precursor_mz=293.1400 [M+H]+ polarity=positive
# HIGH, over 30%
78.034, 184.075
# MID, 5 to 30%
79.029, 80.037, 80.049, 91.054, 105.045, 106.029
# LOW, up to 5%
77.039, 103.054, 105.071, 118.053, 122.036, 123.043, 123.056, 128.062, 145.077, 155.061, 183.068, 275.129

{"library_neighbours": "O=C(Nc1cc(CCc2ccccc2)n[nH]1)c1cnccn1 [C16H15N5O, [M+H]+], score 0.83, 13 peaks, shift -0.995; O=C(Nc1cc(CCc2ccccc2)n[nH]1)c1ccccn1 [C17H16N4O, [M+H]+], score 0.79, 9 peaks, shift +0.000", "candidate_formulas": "C17H16N4O (+1.1 ppm), C12H22FN2O3P (-8.5 ppm), C11H21ClN4O3 (+8.6 ppm), C10H21N4O4P (+9.2 ppm); 23 CHNOPSFCl formulas within 10 ppm", "formula": "C17H16N4O", "smiles": "c1ccccc1CCc1cc(NC(=O)c2cccnc2)[nH]n1", "instrument": "Bruker timsTOF Pro 2", "collision_energy": "60 eV", "ccs": "174.0"}
